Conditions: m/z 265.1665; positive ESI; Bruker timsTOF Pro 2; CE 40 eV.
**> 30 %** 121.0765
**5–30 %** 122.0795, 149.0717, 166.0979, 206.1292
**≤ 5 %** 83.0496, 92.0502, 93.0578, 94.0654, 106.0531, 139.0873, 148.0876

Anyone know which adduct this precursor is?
[M+H]+
Monoisotopic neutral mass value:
264.1586
What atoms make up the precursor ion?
C13H21N4O2+
Label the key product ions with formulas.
206.1292 C11H16N3O+, 166.0979 C8H12N3O+, 149.0717 C8H9N2O+, 148.0876 C8H10N3+, 121.0765 C7H9N2+, 106.0531 C6H6N2+, 94.0654 C6H8N+
Can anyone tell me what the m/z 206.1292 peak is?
C11H16N3O+
What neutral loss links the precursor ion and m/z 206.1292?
C2H5NO
Molecular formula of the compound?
C13H20N4O2
DBE:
6
Groups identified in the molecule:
amide, aniline nitrogen, pyridine
Inferred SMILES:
CN(C)c1ccnc(C(=O)NC(C)(C)CC(N)=O)c1
